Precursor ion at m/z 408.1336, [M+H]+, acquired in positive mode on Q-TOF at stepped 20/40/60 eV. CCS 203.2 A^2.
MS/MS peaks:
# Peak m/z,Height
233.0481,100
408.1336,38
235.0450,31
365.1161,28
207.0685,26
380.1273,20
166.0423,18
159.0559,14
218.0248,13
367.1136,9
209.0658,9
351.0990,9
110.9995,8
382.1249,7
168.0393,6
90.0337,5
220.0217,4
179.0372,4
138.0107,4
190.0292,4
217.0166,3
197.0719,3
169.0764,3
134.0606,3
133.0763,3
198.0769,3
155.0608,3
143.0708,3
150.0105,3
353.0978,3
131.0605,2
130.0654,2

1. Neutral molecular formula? C20H18ClN7O
2. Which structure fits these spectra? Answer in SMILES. CCc1c(C(=O)Nc2cccc(-c3nnnn3C)c2)cnn1-c1cccc(Cl)c1
